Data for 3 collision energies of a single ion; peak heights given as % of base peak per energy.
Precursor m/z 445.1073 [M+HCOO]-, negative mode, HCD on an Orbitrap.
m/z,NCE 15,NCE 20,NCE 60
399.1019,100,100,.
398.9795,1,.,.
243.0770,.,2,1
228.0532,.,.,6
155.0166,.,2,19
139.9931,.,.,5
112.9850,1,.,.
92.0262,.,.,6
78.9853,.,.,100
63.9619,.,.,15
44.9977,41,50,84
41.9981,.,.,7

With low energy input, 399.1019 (C20H19N2O5S-) is the prominent product ion; with high energy input, 78.9853 (CH3O2S-) is.
{"fragments": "399.1019 C20H19N2O5S-; 155.0166 C7H7O2S-; 78.9853 CH3O2S-; 63.9619 O2S-", "formula": "C20H20N2O5S", "smiles": "COc1ccc(-c2nc(CCNC(=O)c3cccc(S(C)(=O)=O)c3)co2)cc1"}
